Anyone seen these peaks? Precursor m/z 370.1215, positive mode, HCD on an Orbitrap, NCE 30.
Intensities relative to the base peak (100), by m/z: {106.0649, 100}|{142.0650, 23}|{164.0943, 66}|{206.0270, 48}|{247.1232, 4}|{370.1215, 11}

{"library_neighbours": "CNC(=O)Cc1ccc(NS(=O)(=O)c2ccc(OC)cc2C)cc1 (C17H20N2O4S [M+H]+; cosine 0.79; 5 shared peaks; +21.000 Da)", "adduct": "[M+H]+", "neutral_mass": "369.1147", "candidate_formulas": "C11H15N9O6 (-0.8 ppm), C19H19N3O3S (-1.3 ppm), C13H24ClF4NO2S (-2.8 ppm), C11H18ClF6N5 (-3.4 ppm); 51 CHNOPSFCl formulas within 5 ppm", "formula": "C19H19N3O3S", "fragments": "206.0270 C10H8NO2S+, 164.0943 C9H12N2O+, 106.0649 C7H8N+", "smiles": "CNC(=O)Cc1ccc(NS(=O)(=O)c2c(C)ccc3cccnc23)cc1"}
